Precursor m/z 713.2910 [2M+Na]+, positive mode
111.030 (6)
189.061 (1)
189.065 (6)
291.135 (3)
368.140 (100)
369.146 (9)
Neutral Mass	345.1511
Formula	C18H23N3O2S
Fragments	368.140 C18H23N3NaO2S+
Instrument	Bruker timsTOF Pro 2
Collision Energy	60 eV
Ccs	262.5
